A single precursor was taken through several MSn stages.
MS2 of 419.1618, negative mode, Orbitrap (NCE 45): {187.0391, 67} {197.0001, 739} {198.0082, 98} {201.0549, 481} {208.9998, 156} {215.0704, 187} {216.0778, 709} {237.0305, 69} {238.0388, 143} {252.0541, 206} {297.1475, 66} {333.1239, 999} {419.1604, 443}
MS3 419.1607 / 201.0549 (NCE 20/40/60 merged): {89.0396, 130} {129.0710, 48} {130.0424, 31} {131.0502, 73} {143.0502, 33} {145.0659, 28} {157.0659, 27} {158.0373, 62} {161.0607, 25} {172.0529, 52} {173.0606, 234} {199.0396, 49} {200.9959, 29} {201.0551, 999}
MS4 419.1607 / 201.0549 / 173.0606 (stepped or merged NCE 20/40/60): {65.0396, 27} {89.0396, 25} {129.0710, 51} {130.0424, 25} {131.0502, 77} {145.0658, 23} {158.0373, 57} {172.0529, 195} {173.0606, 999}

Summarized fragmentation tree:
C23H28ClO5-, minus C11H19ClO2 gives C12H9O3-, minus CO gives C11H9O2-
Ion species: [M-H]-
Formula: C23H29ClO5
Molecule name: Ascofuranone
Resolved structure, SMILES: C(=O)c1c(C)c(Cl)c(O)c(CC=C(C)CCC=C(C)C2CC(=O)C(C)(C)O2)c1O
